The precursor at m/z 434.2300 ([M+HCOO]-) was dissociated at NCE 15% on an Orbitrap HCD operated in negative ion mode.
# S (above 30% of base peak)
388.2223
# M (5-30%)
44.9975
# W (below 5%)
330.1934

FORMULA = C21H31N3O4
NEUTRAL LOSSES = CH2O2 (formic acid from the adduct) to 388.2223
RDBE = 8
GROUPS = amide; methoxy; benzene ring
SMILES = COc1cc(C=NNC(=O)C2CCC(C(C)(C)C)CC2)ccc1OCC(N)=O
